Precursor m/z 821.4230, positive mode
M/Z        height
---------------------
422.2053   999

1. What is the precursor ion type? [2M+Na]+
2. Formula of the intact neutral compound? C22H29N3O4
3. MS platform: Bruker timsTOF Pro 2
4. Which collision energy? 60 eV
5. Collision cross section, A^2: 282.3
